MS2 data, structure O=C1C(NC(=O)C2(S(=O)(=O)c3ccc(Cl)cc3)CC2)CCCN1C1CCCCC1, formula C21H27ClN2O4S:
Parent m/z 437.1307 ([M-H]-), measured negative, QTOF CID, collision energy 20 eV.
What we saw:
peaks = [(437.1302, 15, "C21H26ClN2O4S-"), (373.1686, 100), (305.1429, 5), (214.9945, 21, "C9H8ClO2S-"), (174.9622, 13, "C6H4ClO2S-"), (151.0322, 3)]
Collision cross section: 200.4
